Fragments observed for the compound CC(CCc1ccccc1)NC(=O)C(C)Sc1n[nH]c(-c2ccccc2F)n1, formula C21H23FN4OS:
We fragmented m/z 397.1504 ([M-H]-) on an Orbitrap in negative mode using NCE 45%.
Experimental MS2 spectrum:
|Product m/z|INTENSITY|
|-----|-----|
|57.975|15|
|58.996|4|
|162.047|23|
|165.005|31|
|193.012|56|
|194.020|100|
|220.035|15|
|234.096|5|
|248.031|9|
|309.153|5|
